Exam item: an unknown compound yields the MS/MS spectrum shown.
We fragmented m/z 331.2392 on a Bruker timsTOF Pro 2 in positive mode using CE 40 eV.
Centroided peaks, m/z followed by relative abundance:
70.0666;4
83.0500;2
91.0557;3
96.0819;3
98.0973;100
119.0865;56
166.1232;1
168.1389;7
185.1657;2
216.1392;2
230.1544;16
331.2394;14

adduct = [M+H]+
formula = C20H30N2O2
smiles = O1CCC(CN2CCC(NC(=O)Cc3cc(C)ccc3C)CC2)C1
